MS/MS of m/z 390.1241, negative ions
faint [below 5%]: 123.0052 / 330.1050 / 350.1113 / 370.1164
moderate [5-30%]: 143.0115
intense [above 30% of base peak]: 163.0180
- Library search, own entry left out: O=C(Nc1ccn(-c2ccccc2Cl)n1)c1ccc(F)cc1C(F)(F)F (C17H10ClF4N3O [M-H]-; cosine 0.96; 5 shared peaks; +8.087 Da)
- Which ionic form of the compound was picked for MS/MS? [M-H]-
- Neutral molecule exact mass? 391.1308
- Write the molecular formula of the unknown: C20H17F4N3O
- Ion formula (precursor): C20H16F4N3O-
- Product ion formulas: 350.1113 C20H14F2N3O-, 163.0180 C7H3F4-, 143.0115 C7H2F3-
- Structure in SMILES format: Cc1ccc(C)c(-n2ncc(NC(=O)c3ccc(F)cc3C(F)(F)F)c2C)c1
- Molecule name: N-[1-(2,5-dimethylphenyl)-5-methyl-1H-pyrazol-4-yl]-4-fluoro-2-(trifluoromethyl)benzamide
- MS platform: Bruker timsTOF Pro 2
- Energy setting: 40 eV
- Collision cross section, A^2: 193.9
